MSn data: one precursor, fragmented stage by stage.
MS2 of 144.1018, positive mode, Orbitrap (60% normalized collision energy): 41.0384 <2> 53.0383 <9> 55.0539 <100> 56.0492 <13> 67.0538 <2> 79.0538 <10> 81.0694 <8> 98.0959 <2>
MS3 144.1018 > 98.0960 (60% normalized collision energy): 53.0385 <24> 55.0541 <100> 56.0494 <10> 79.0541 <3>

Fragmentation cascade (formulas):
C7H14NO2+ -(CH2O2)-> C6H12N+
{"adduct": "[M+H]+", "formula": "C7H13NO2", "smiles": "NC(CC1CCC1)C(=O)O"}
